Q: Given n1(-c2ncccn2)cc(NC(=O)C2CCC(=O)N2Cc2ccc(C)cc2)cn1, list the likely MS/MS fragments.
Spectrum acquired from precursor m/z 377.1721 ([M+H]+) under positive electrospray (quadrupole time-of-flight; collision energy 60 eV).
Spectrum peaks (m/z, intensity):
# LARGE (>30%)
105.0709 [C8H9+]
# MEDIUM (5-30%)
103.0550 [C8H7+], 77.0397 [C6H5+], 79.0554 [C6H7+]
# SMALL (<5%)
174.0784 [C8H8N5+], 108.0566 [C5H6N3+]
Ion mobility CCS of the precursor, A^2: 187.5
